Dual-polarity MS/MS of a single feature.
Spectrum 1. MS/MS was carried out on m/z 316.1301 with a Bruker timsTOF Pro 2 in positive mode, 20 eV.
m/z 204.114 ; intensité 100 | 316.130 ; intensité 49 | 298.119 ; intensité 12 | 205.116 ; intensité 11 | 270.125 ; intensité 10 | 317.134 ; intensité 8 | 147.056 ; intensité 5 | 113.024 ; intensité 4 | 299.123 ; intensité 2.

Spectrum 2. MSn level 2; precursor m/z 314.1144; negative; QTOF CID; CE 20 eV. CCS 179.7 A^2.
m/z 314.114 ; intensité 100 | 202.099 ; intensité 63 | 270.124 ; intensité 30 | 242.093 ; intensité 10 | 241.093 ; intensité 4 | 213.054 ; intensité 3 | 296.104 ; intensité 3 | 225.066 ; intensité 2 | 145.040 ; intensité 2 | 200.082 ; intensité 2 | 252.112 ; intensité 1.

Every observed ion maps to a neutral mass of 315.1228 from 316.1301 as [M+H]+; 315.1217 from 314.1144 as [M-H]-.
MolecularFormula: C16H17N3O4
Q: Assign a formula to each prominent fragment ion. from the [M-H]- precursor, 270.124 C15H16N3O2-, 242.093 C13H12N3O2-, 202.099 C11H12N3O-
Which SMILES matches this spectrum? CCN(Cc1nc2ccccc2c(=O)[nH]1)C(=O)C1CC1C(=O)O
